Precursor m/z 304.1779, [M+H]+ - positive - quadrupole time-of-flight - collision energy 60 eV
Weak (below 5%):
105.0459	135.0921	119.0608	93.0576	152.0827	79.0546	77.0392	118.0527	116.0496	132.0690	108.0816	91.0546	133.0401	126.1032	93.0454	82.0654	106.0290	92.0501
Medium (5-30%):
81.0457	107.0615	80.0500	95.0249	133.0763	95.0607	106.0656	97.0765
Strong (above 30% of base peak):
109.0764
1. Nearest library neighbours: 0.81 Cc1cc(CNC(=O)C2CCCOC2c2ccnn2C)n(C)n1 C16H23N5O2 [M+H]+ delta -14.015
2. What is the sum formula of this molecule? C15H21N5O2
3. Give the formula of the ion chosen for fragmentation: C15H22N5O2+
4. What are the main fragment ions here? 133.0763 C8H9N2+; 109.0764 C6H9N2+; 107.0615 C6H7N2+; 106.0656 C7H8N+; 95.0607 C5H7N2+; 95.0249 C4H3N2O+; 81.0457 C4H5N2+; 80.0500 C5H6N+
5. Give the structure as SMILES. c1c(C)nn(C)c1CNC(=O)C1CCCOC1c1ccn[nH]1
6. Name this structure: (2R,3R)-N-[(1,3-dimethyl-1H-pyrazol-5-yl)methyl]-2-(1H-pyrazol-5-yl)oxane-3-carboxamide
